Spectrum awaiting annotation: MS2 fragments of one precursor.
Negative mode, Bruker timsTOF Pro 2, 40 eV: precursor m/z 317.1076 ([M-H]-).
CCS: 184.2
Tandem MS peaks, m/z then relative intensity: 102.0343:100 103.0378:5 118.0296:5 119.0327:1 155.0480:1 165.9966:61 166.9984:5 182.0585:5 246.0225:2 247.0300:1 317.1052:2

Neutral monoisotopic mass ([M-H]-): 317.1076 + 1.0073 = 318.1149 Da
Within 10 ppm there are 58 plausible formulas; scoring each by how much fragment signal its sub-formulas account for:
C15H18N4O2S -0.5 ppm, 97%
C14H20ClFN2O3 +0.7 ppm, 94%
C12H16F2N4O4 +2.9 ppm, 99%
C12H19FN4O3S -4.1 ppm, 98%
C15H18N4O2S or C12H16F2N4O4? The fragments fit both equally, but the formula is C15H18N4O2S (-0.5 ppm, RDBE 9).
Explained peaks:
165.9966 C7H4NO2S-, loss of C8H13N3
102.0343 C7H4N-, loss of C8H13N3O2S
Assign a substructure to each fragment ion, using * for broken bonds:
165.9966 *S(=O)(=O)c1cccc(C#N)c1
102.0343 *c1cccc(C#N)c1
Taken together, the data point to CC(C)CCN(c1cn[nH]c1)S(=O)(=O)c1cccc(C#N)c1 (C15H18N4O2S).
